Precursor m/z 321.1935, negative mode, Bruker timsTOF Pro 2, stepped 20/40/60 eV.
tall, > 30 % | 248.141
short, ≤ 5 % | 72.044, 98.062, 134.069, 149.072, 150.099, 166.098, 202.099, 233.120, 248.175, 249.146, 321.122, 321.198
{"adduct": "[M-H]-", "candidate_formulas": "C16H26N4O3 (+0.9 ppm), C9H26N10OS (-1.2 ppm), C13H27FN4O4 (-2.7 ppm), C10H27N8O2P (+4.1 ppm); 18 CHNOPSFCl formulas within 10 ppm", "formula": "C16H26N4O3", "groups": "amide; alcohol; piperidine; pyrazole", "smiles": "CNC(=O)CC1(O)CCCN(C(=O)Cc2c(C)nn(C)c2C)C1"}
